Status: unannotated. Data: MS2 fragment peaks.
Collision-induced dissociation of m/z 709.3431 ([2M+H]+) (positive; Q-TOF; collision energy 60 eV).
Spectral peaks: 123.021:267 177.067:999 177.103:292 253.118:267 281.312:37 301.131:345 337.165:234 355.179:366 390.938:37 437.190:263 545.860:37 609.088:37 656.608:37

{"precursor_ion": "C38H45N8O6+", "formula": "C19H22N4O3", "rdbe": "11", "smiles": "O=C(Nc1cccc(N2CCOCC2)c1)c1cnc(OCC2CC2)cn1"}
